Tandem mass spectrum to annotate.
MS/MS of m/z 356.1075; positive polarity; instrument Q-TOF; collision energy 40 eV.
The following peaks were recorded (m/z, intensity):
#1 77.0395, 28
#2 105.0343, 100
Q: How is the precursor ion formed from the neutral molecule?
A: [M+H]+
Q: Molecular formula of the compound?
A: C18H17N3O3S
Q: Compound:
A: 4-[(1-benzoylpyrrolidin-3-yl)methyl]-3-(thiophen-2-yl)-4,5-dihydro-1,2,4-oxadiazol-5-one
Q: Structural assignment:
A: O=C(c1ccccc1)N1CCC(Cn2c(-c3cccs3)noc2=O)C1
